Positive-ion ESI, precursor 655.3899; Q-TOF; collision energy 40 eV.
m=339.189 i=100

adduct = [2M+Na]+
formula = C15H28N2O5
